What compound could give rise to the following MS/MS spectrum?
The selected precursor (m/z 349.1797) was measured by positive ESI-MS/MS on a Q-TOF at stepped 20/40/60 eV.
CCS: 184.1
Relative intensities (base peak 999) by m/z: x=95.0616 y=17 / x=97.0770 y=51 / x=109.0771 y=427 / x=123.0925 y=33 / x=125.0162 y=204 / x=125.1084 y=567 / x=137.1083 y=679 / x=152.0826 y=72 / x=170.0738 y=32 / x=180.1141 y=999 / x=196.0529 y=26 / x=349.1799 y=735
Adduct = [M+H]+
Formula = C18H25ClN4O
Smiles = CCN(Cc1ccccc1Cl)C(=O)NCc1c(C)nn(CC)c1C
